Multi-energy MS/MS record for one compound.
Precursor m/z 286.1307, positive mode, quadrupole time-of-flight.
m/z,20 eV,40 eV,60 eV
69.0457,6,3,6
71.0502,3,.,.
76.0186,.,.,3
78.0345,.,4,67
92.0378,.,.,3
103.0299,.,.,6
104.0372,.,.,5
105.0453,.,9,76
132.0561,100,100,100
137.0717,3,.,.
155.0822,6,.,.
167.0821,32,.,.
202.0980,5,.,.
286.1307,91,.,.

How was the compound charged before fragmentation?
[M+H]+
Which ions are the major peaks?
167.0821 C8H11N2O2+, 132.0561 C7H6N3+, 105.0453 C6H5N2+, 78.0345 C5H4N+
Neutral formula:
C14H15N5O2
Give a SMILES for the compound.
Cc1noc(C2OCCC2CNc2cnccc2C#N)n1
